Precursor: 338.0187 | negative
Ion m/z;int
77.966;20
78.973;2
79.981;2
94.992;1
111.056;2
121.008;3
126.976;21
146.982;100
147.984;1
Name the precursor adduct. [M-H]-
Formulas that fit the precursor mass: C11H12ClF2N3O3S (+1.1 ppm), C8H16ClFNO8P (-7.8 ppm), C8H16ClF2N3O3S2 (-8.8 ppm); 109 CHNOPSFCl formulas within 10 ppm
Deduce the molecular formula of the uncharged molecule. C11H12ClF2N3O3S
Peak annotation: 146.982 C6H2ClF2-; 126.976 C6HClF-; 77.966 NO2S-
Which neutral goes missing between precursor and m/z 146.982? C5H9N3O3S
Functional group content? amide, sulfonamide, benzene ring, piperazine, aryl fluoride, aryl chloride
Any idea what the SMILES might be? NS(=O)(=O)N1CCN(C(=O)c2cc(F)c(Cl)cc2F)CC1
Compound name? 4-(4-chloro-2,5-difluorobenzoyl)piperazine-1-sulfonamide
MS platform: Bruker timsTOF Pro 2
Which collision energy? 40 eV
Collision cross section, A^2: 173.8
